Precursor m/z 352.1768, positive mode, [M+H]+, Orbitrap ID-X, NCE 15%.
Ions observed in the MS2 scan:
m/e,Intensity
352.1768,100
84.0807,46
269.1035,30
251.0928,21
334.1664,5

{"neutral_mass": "351.1695", "formula": "C19H21N5O2", "groups": "amide; alcohol; aniline nitrogen; benzene ring; piperidine; pyrazole; pyrimidine", "smiles": "O=C(c1cccc(NCc2cnc3ccnn3c2)c1)N1CCCC(O)C1", "name": "1-{3-[({pyrazolo[1,5-a]pyrimidin-6-yl}methyl)amino]benzoyl}piperidin-3-ol"}
